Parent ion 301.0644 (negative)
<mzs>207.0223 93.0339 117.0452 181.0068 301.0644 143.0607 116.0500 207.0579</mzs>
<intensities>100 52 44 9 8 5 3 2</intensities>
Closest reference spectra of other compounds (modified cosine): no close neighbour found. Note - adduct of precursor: [M-H]-. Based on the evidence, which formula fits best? C15H14N2O3S. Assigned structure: O=S(=O)(CCOc1ccccc1)c1nc2ccccc2[nH]1. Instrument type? Orbitrap ID-X. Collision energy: stepped or merged NCE 15/20/60.
